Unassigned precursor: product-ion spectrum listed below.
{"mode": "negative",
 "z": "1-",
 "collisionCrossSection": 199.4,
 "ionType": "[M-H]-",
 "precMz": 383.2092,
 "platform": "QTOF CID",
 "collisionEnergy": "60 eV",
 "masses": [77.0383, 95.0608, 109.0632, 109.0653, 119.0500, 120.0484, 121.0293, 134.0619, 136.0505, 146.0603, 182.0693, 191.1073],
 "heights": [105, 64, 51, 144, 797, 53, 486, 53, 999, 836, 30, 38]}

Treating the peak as [M-H]- leaves a neutral of 383.2092 + 1.0073 = 384.2165 Da.
Considering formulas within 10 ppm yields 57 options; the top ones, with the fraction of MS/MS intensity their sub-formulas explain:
C21H28N4O3 +0.9 ppm, 99%
C14H28N10OS -0.9 ppm, 100%
C18H29FN4O4 -2.1 ppm, 100%
Coverage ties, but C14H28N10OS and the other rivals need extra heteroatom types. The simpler C21H28N4O3 is right (+0.9 ppm; RDBE 10).
Proposed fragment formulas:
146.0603 C9H8NO-, loss of C12H19N3O2
136.0505 C6H6N3O-, loss of C15H21NO2
121.0293 C7H5O2-, loss of C14H22N4O
119.0500 C8H7O-, loss of C13H20N4O2
77.0383 C6H5-, loss of C15H22N4O3
Which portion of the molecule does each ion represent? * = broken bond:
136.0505 *C(=O)Nc1c(C)nn(*)c1C
77.0383 *c1ccccc1
All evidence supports C21H28N4O3 with the connectivity COCCn1nc(C)c(NC(=O)C2CCCN(C(=O)c3ccccc3)C2)c1C.
Stereoisomers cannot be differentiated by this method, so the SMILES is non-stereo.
